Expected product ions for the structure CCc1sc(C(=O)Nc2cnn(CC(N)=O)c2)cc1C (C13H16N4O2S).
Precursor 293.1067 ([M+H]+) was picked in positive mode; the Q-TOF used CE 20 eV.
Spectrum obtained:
5-30%:
84.003 99.029 128.068 137.043 [C8H9S+] 138.048 140.070 167.055 [C6H7N4O2+] 183.115 220.071
above 30% of base peak:
153.036 [C8H9OS+] 248.086 [C12H14N3OS+] 293.105 [C13H17N4O2S+]
